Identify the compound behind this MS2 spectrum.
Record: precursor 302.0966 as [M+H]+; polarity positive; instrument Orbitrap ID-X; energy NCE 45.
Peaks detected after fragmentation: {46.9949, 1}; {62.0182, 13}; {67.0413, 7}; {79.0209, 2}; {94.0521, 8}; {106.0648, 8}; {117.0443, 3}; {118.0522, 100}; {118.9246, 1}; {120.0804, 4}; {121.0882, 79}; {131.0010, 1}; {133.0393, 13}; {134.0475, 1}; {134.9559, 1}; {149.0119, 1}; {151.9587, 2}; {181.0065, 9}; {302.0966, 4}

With [M+H]+ as the ion type, we get M = 302.0966 - 1.0073 = 301.0893.
5 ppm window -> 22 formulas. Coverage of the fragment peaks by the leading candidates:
C8H15N9S2 +0.5 ppm, 91%
C12H16FN3O3S -1.1 ppm, 97%
C7H17ClFN7OS +1.8 ppm, 88%
C15H15N3O2S +2.7 ppm, 97%
Equal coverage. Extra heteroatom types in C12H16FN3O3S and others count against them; C15H15N3O2S stands (+2.7 ppm, RDBE 10).
Can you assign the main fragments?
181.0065 C7H5N2O2S+, loss of C8H11N
121.0882 C8H11N+, loss of C7H5N2O2S
120.0804 C8H10N+, loss of C7H6N2O2S
118.0522 C7H6N2+, loss of C8H10NO2S
106.0648 C7H8N+, loss of C8H8N2O2S
Matched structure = N-(2,5-dimethylphenyl)-1H-pyrrolo[2,3-b]pyridine-3-sulfonamide, C15H15N3O2S, c1(S(=O)(=O)Nc2cc(C)ccc2C)c[nH]c2ncccc12
